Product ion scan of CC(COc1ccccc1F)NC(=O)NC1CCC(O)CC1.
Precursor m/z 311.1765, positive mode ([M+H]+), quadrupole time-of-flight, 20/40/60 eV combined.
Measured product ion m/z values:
-----
81.071   58 <C6H9+>,
83.030   52 <C5H4F+>,
97.046   38 <C6H6F+>,
111.025   60 <C6H4FO+>,
125.040   193 <C7H6FO+>,
153.072   217 <C9H10FO+>,
170.098   1000 <C9H13FNO+>,
311.177   115 <C16H24FN2O3+>
-----
CCS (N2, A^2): 177.6
